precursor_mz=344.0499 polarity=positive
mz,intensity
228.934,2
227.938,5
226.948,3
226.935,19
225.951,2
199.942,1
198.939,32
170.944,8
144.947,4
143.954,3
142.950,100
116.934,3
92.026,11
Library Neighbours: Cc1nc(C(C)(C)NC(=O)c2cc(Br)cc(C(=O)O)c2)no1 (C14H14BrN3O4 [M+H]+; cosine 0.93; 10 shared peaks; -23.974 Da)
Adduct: [M+H]+
Formula: C14H18BrNO4
Precursor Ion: C14H19BrNO4+
Fragments: 226.935 C8H4BrO3+; 198.939 C7H4BrO2+; 170.944 C6H4BrO+; 92.026 C6H4O+
Rdbe: 6
Smiles: COCC(NC(=O)c1cc(Br)cc(C(=O)O)c1)C(C)C
Instrument: Bruker timsTOF Pro 2
Collision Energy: 60 eV
Ccs: 173.6
